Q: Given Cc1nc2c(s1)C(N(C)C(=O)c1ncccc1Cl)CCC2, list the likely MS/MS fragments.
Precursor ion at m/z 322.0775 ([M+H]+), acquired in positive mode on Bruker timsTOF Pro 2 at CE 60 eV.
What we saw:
Ion m/z | RelativeIntensity
67.0544 | 6
76.0182 | 19
77.0387 | 19
94.0656 | 8
111.0269 | 25
111.9954 | 100
118.0657 | 5
138.0382 | 8
150.0377 | 4
152.0535 | 74
167.0640 | 9
Collision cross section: 171.1
